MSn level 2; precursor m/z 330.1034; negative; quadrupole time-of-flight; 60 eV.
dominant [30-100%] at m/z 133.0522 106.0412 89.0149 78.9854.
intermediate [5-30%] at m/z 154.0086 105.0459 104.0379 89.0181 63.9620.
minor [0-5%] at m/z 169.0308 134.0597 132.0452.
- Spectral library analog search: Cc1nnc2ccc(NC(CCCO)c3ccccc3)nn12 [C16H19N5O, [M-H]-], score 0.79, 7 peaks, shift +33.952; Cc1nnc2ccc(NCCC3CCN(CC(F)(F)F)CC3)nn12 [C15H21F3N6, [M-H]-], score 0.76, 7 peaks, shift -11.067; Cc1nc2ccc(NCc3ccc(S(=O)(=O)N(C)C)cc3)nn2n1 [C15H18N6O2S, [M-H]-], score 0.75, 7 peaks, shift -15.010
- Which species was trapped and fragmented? [M-H]-
- Formula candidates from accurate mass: C15H23ClNO3P (+0.8 ppm), C15H17N5O2S (+1.1 ppm), C10H17F4N5OS (+5.1 ppm); 58 CHNOPSFCl formulas within 10 ppm
- What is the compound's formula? C15H17N5O2S
- Report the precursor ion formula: C15H16N5O2S-
- Label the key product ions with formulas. 133.0522 C6H5N4-; 78.9854 CH3O2S-; 63.9620 O2S-
- Putative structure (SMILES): Cc1cc(CNc2ccc3nnc(C)n3n2)ccc1S(C)(=O)=O
